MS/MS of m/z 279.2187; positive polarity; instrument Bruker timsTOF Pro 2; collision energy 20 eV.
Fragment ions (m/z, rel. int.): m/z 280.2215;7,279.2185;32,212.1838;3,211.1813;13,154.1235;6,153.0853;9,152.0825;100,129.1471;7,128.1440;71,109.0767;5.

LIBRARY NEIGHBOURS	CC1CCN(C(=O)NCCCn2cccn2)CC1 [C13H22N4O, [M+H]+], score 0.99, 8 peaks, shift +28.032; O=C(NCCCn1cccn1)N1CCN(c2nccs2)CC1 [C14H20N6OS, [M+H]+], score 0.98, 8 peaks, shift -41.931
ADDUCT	[M+H]+
FORMULA	C15H26N4O
FRAGMENTS	211.1813 C12H23N2O+, 154.1235 C9H16NO+, 152.0825 C7H10N3O+, 128.1440 C8H18N+, 109.0767 C6H9N2+
SMILES	CC1(C)CCCN(C(=O)NCCCn2cccn2)CC1
NAME	4,4-dimethyl-N-[3-(1H-pyrazol-1-yl)propyl]azepane-1-carboxamide
